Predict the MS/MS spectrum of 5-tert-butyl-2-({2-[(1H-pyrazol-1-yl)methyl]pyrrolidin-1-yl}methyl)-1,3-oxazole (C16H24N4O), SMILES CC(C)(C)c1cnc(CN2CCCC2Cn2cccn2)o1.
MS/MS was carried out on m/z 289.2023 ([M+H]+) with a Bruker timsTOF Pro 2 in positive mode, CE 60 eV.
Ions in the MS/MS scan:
**S (above 30% of base peak)** 96.0813
**M (5-30%)** 94.0654; 81.0574; 80.0500; 79.0542; 68.0495
**W (below 5%)** 84.0812; 77.0385; 69.0700
